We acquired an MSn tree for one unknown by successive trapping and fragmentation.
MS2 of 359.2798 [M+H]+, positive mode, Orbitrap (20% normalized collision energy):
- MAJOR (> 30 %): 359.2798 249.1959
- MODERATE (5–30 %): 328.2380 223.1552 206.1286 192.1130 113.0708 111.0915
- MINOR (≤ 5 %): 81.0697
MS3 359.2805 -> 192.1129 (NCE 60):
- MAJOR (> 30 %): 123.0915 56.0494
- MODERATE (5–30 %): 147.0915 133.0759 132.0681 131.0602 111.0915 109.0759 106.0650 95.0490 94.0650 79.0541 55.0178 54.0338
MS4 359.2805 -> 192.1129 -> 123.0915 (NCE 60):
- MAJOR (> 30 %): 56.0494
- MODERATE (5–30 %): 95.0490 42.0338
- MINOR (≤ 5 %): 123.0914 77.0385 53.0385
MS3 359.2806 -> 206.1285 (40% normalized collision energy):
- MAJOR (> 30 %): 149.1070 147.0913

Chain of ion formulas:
C21H35N4O+ -(C11H21N)-> C10H14N3O+ -(C3H3NO)-> C7H11N2+
C21H35N4O+ -(C10H19N)-> C11H16N3O+
Which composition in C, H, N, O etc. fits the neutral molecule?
C21H34N4O
Proposed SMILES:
Cc1nn(C)c(C)c1C1C(NC2CCC3(CCCC3)CC2)CC(=O)N1C
